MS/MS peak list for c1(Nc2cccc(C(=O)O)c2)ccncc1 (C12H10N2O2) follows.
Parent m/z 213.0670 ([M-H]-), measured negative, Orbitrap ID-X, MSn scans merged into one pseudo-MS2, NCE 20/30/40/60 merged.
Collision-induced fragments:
strong (>30%): 93.045 [C5H5N2-] 169.077 [C11H9N2-]
medium (5-30%): 92.050 [C6H6N-] 167.061 [C11H7N2-] 213.067 [C12H9N2O2-]
weak (<5%): 142.066
